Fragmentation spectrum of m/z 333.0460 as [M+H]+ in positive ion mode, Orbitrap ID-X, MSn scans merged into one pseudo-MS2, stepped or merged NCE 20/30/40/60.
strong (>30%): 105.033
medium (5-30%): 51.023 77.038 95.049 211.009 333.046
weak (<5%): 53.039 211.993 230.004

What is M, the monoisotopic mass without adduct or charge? 332.0386. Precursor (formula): C16H14ClN2O2S+. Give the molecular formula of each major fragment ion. 211.009 C9H8ClN2S+, 105.033 C7H5O+, 77.038 C6H5+. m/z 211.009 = C9H8ClN2S+. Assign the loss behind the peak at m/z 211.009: C7H6O2. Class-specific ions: 105.033 = benzoyl; 77.038 = phenyl. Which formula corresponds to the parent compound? C16H13ClN2O2S. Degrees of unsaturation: 11. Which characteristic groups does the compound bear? amide; alcohol; aniline nitrogen; benzene ring; aryl chloride. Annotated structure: O=C(c1ccccc1)N1CC(O)N(c2ccc(Cl)cc2)C1=S.
